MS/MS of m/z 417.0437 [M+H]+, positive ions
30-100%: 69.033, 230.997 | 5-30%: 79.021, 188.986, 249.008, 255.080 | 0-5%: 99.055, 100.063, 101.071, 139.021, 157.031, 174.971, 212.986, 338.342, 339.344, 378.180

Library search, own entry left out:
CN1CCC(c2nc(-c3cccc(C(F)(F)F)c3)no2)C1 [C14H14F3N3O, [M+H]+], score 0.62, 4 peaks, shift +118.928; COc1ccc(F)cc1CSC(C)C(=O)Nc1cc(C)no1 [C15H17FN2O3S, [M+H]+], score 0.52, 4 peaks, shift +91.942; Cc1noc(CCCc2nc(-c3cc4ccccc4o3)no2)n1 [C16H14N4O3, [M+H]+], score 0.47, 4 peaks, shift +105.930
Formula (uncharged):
C17H18Cl2N2O4S
Canonical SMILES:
Cc1ccc(S(=O)(=O)NNC(=O)CCCOc2ccc(Cl)cc2Cl)cc1
Molecule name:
N'-[4-(2,4-dichlorophenoxy)butanoyl]-4-methylbenzenesulfonohydrazide
Instrument:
Orbitrap ID-X
Collision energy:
NCE 20
